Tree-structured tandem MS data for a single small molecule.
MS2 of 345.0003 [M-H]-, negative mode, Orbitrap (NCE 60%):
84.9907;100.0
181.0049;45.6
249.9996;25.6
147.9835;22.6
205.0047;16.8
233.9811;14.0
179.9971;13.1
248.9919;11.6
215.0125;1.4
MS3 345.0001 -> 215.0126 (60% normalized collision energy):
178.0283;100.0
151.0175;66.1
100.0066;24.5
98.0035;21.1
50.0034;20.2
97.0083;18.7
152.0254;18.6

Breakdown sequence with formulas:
C12H5ClF3N4O3- -(C2HF3O3)-> C10H4ClN4-
Chemical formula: C12H6ClF3N4O3
Predicted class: Organoheterocyclic compounds > Benzimidazoles
In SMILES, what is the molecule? O=C(O)c1cnn(-c2nc3cc(OC(F)(F)F)c(Cl)cc3[nH]2)c1
